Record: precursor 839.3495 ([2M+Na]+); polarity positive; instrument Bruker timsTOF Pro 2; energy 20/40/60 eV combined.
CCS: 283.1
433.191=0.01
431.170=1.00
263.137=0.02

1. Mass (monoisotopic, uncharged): 408.1798
2. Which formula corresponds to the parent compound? C22H24N4O4
3. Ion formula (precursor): C44H48N8NaO8+
4. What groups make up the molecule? amide, tertiary amine, nitrile, benzene ring
5. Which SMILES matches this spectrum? CCN(CC(=O)Nc1ccc2c(c1)OCCO2)C(C)C(=O)Nc1ccc(C#N)cc1
